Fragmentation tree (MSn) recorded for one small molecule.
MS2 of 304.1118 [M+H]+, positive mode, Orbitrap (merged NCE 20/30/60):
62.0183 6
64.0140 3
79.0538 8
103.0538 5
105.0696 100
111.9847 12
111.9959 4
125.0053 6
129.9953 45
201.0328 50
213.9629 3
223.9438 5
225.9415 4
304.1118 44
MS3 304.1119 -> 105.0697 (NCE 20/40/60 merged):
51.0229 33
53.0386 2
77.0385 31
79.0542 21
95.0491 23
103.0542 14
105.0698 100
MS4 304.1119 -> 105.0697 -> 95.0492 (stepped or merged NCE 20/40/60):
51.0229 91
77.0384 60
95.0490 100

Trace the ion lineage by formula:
C15H18N3O2S+ -(C7H9N3O2S)-> C8H9+
Question: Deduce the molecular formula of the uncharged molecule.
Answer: C15H17N3O2S
Question: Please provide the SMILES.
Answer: CCNC(=O)c1nc(C(=O)NCCc2ccccc2)cs1
Question: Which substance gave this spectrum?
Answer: N2-ETHYL-N4-(2-PHENYLETHYL)-1,3-THIAZOLE-2,4-DICARBOXAMIDE
